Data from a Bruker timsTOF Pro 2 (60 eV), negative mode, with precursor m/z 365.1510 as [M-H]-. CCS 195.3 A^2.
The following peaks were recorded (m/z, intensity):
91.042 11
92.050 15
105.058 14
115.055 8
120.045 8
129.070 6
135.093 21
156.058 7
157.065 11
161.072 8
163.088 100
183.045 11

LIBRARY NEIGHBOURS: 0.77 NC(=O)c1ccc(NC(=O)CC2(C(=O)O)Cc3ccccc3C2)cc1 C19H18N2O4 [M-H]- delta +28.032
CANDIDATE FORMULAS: C21H22N2O4 (+0.9 ppm), C10H24F2N4O8 (+5.6 ppm), C18H32ClFS2 (-9.6 ppm); 81 CHNOPSFCl formulas within 10 ppm
FORMULA: C21H22N2O4
FRAGMENTS: 183.045 C12H7O2-; 163.088 C9H11N2O-; 161.072 C9H9N2O-; 157.065 C11H9O-; 135.093 C8H11N2-; 105.058 C7H7N-; 92.050 C6H6N-; 91.042 C6H5N-
SMILES: CN(C)C(=O)c1cccc(NC(=O)CC2(C(=O)O)Cc3ccccc3C2)c1
